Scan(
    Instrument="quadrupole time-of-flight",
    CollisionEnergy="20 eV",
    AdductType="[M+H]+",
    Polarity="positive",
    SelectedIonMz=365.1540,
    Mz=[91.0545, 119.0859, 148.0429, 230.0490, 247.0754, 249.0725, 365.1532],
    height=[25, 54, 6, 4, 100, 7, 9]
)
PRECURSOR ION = C18H25N2O4S+
FRAGMENTS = 148.0429 C5H10NO2S+; 119.0859 C9H11+; 91.0545 C7H7+
DIAGNOSTIC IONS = 91.0545 = benzyl/tropylium
FORMULA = C18H24N2O4S
GROUPS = amide, lactam, sulfone, benzene ring
SMILES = CCC(NC(=O)C1CC(=O)N(C2CCS(=O)(=O)C2)C1)c1ccccc1
